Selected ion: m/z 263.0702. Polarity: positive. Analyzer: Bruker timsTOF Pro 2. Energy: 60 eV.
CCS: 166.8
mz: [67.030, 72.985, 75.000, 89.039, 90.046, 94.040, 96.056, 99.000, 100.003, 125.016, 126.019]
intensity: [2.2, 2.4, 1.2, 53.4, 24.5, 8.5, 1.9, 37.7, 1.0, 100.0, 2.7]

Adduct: [M+H]+
Formula: C12H11ClN4O
Fragments: 125.016 C7H6Cl+; 94.040 C4H4N3+; 89.039 C7H5+
Groups: amide; benzene ring; aryl chloride
Smiles: Nc1nccnc1C(=O)NCc1cccc(Cl)c1
Name: 3-amino-N-[(3-chlorophenyl)methyl]pyrazine-2-carboxamide
